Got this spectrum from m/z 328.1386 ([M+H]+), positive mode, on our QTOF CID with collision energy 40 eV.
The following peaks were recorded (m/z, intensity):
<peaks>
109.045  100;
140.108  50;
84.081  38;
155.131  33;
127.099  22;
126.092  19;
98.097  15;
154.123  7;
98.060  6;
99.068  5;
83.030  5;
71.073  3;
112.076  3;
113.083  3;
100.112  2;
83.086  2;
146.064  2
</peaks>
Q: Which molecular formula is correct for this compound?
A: C16H22FNO3S
Q: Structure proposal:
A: CC1CCN(C(=O)C(C)S(=O)(=O)Cc2cccc(F)c2)CC1
